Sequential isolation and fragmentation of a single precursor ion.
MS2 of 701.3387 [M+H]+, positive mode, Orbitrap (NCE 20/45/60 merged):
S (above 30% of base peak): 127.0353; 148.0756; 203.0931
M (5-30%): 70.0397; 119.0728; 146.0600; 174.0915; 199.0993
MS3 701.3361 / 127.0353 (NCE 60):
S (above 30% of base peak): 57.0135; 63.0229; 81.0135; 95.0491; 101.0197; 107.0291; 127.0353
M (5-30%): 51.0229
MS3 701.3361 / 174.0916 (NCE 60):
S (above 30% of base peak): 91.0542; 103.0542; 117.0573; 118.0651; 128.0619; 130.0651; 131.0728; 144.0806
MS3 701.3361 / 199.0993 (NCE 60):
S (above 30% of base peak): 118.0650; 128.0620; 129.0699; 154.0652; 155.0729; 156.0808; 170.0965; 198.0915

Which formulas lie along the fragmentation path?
C37H43F2N8O4+, minus C30H38N8O4 gives C7H5F2+
C37H43F2N8O4+, minus C26H31F2N7O3 gives C11H12NO+
Q: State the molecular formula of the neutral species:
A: C37H42F2N8O4
Q: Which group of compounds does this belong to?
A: Piperazines
Q: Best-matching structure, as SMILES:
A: CCC(C(C)O)n1ncn(-c2ccc(N3CCN(c4ccc(OCC5COC(Cn6cncn6)(c6ccc(F)cc6F)C5)cc4)CC3)cc2)c1=O
Q: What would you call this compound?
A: Posaconazole
